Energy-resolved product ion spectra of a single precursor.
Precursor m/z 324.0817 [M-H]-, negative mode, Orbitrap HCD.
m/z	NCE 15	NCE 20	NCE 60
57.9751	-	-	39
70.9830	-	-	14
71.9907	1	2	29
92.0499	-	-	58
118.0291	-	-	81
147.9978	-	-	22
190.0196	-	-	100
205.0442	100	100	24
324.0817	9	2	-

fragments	205.0442 C10H9N2OS-, 92.0499 C6H6N-
formula	C17H15N3O2S
smiles	COc1ccc(-c2csc(NC(=O)Nc3ccccc3)n2)cc1
